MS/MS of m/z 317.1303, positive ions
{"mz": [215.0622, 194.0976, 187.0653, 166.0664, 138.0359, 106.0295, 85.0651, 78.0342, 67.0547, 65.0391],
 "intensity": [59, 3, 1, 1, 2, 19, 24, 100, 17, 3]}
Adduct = [M+H]+
Candidate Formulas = C8H19F2N6O3P (+1.9 ppm), C17H17FN2O3 (+2.2 ppm), C13H23ClF2O4 (-7.2 ppm), C12H26ClO5P (+7.5 ppm), C15H17ClN6 (+8.5 ppm); 53 CHNOPSFCl formulas within 10 ppm
Formula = C17H17FN2O3
Precursor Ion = C17H18FN2O3+
Fragments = 215.0622 C12H8FN2O+, 85.0651 C5H9O+, 78.0342 C5H4N+, 67.0547 C5H7+, 65.0391 C5H5+
Smiles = O=C(Nc1cc(F)ccc1OCC1CCCO1)c1ccccn1
Instrument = Bruker timsTOF Pro 2
Collision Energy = 40 eV
Ccs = 168.1
